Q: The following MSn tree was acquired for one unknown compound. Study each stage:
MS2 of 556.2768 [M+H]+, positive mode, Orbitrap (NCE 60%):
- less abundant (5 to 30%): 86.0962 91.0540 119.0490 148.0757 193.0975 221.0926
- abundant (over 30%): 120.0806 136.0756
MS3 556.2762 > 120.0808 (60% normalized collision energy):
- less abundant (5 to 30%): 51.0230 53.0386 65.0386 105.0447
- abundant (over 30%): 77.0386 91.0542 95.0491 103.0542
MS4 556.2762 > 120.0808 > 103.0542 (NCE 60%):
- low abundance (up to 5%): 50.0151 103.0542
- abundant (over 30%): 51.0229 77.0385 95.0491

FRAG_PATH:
C28H38N5O7+ -(C20H28N4O7)-> C8H10N+ -(H3N)-> C8H7+
Chemical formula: C28H37N5O7. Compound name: Leu-enkephalin. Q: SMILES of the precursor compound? CC(C)CC(NC(=O)C(Cc1ccccc1)NC(=O)CNC(=O)CNC(=O)C(N)Cc1ccc(O)cc1)C(=O)O. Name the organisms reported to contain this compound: Mytilus edulis.
